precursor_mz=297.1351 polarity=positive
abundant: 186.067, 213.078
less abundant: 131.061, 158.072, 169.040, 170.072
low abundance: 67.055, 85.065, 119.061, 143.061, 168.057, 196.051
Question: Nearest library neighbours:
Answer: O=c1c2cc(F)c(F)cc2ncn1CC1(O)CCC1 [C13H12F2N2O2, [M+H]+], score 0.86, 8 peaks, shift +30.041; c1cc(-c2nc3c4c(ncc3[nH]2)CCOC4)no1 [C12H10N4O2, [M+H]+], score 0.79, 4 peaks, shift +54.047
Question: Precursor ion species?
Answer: [M+H]+
Question: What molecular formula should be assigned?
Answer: C16H16N4O2
Question: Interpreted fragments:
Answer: 213.078 C11H9N4O+, 196.051 C11H6N3O+, 186.067 C10H8N3O+, 85.065 C5H9O+, 67.055 C5H7+
Question: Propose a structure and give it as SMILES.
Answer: O=c1c2cnn(-c3ccccc3)c2ncn1CC1CCCO1
Question: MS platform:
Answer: Bruker timsTOF Pro 2
Question: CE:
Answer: 40 eV
Question: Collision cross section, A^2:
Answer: 169.7
